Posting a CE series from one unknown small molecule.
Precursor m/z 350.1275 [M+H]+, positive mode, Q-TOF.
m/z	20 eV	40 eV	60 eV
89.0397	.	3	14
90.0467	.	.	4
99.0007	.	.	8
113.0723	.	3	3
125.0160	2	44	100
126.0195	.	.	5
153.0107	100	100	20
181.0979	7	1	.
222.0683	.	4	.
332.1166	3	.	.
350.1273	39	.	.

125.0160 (C7H6Cl+) becomes the base peak at high energy, while 153.0107 (C8H6ClO+) holds that role at low energy.
1. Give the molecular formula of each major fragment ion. 153.0107 C8H6ClO+; 125.0160 C7H6Cl+; 89.0397 C7H5+
2. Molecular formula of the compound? C17H20ClN3O3
3. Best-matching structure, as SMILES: CCn1cc(OC2COCC2NC(=O)c2cccc(Cl)c2C)cn1
